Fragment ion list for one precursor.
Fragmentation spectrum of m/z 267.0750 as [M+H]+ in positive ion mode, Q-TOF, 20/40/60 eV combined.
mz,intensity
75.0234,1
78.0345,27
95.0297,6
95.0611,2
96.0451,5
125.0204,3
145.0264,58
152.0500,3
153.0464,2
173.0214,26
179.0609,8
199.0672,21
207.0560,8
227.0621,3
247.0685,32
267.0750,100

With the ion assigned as [M+H]+, the free molecule has mass 267.0750 - 1.0073 = 266.0677.
There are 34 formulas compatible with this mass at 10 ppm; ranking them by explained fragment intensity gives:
C13H9F3N2O +3.9 ppm, 74%
C9H11N6O2P -1.5 ppm, 68%
C7H11FN4O6 +5.5 ppm, 60%
C8H15N2O6P +3.6 ppm, 58%
C9H11N6O2P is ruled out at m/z 247.0685, a fragment that C13H9F3N2O explains as C13H9F2N2O+.
Taking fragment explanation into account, C13H9F3N2O ranks highest (+3.9 ppm; RDBE 9).
Taking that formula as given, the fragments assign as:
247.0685 C13H9F2N2O+, loss of hydrogen fluoride (FH)
227.0621 C13H8FN2O+, loss of F2H2
207.0560 C13H7N2O+, loss of F3H3
179.0609 C12H7N2+, loss of CH3F3O
173.0214 C8H4F3O+, loss of C5H6N2
145.0264 C7H4F3+, loss of C6H6N2O
The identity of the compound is O=C(Nc1cccnc1)c1ccccc1C(F)(F)F, formula C13H9F3N2O.
